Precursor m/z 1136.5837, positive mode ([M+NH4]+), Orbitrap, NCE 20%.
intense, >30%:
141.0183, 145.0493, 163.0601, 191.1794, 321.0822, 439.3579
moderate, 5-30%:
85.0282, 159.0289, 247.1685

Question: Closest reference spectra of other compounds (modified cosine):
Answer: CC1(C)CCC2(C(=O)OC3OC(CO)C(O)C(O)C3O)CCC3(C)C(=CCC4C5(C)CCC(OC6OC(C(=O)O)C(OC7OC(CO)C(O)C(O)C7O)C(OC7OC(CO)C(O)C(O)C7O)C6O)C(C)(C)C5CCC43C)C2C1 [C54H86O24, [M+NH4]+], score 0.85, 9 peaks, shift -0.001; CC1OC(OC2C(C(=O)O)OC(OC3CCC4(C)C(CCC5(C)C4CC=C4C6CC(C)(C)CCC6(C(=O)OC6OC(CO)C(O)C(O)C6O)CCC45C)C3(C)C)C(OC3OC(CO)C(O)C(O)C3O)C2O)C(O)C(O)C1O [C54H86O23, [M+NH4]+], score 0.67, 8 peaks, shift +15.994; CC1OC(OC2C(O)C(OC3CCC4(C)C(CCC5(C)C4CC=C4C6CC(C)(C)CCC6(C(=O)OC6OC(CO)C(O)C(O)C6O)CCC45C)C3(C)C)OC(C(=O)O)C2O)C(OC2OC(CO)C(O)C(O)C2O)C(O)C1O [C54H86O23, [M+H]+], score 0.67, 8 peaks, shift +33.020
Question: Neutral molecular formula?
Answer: C54H86O24
Question: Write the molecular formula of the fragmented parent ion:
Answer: C54H90NO24+
Question: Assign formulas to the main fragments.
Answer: 163.0601 C6H11O5+; 159.0289 C6H7O5+; 145.0493 C6H9O4+; 141.0183 C6H5O4+; 85.0282 C4H5O2+
Question: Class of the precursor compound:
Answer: Prenol lipids / Terpene glycosides
Question: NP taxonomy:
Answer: Terpenoids; Triterpenoids
Question: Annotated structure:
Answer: CC1(C)CCC2(C(=O)OC3OC(CO)C(O)C(O)C3O)CCC3(C)C(=CCC4C5(C)CCC(OC6OC(C(=O)O)C(OC7OC(CO)C(O)C(O)C7O)C(O)C6OC6OC(CO)C(O)C(O)C6O)C(C)(C)C5CCC43C)C2C1
Question: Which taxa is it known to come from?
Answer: Polyscias fruticosa
